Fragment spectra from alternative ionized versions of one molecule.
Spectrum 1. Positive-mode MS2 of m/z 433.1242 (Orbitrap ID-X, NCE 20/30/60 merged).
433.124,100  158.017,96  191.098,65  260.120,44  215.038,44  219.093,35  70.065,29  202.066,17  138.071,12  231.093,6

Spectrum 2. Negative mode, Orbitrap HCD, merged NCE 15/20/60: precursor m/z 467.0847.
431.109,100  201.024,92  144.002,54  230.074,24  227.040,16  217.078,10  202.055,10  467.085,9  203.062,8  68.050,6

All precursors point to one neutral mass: 432.1169 from 433.1242 as [M+H]+; 432.1153 from 467.0847 as [M+Cl]-.
- Composition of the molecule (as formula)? C21H19ClF2N4O2
- Identify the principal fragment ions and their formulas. from the [M+H]+ precursor, 260.120 C14H15FN3O+, 219.093 C12H12FN2O+, 215.038 C9H9ClFN2O+, 191.098 C11H12FN2+, 158.017 C7H6ClFN+
- Structure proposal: O=C(CN1CCC2(CC1)N=C(c1cccc(F)c1)C(=O)N2)Nc1ccc(F)c(Cl)c1
